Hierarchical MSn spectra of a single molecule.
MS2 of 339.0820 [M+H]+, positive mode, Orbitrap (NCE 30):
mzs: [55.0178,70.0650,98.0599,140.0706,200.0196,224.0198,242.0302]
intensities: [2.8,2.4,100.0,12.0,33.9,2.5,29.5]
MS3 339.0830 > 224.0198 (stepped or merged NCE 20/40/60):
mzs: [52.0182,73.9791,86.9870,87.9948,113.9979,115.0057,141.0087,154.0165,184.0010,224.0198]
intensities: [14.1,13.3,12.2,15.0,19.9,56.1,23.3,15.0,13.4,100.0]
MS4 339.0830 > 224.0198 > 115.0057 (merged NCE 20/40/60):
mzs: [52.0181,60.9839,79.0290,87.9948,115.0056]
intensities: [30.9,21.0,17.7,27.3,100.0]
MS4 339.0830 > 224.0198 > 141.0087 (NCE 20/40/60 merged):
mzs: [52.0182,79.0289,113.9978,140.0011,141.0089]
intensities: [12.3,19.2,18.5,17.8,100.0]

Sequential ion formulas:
C12H15ClF3N4O2+ -(C5H9NO2)-> C7H6ClF3N3+ -(C3H2F3N)-> C4H4ClN2+
C12H15ClF3N4O2+ -(C5H9NO2)-> C7H6ClF3N3+ -(C2H2F3)-> C5H4ClN3+
Question: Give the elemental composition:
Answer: C12H14ClF3N4O2
Question: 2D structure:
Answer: O=C(CC1CCCC(=O)N1)Nc1nn(CC(F)(F)F)cc1Cl
